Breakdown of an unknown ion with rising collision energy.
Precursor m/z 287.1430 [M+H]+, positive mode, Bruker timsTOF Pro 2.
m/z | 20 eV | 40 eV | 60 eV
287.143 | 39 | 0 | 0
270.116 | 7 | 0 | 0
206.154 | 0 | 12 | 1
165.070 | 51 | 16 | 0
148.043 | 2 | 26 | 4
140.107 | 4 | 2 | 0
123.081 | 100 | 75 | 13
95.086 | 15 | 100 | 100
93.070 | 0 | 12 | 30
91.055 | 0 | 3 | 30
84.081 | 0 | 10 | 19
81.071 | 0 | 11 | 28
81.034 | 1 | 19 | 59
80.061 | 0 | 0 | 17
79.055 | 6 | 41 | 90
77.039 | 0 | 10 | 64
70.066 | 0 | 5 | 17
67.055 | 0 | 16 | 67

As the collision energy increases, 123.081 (C8H11O+) gives way to 95.086 (C7H11+) as the dominant ion.
1. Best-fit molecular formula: C13H22N2O3S
2. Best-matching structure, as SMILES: NS(=O)(=O)CC1CCCN1C(=O)C1C2CCCCC21
3. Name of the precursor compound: (1-{bicyclo[4.1.0]heptane-7-carbonyl}pyrrolidin-2-yl)methanesulfonamide
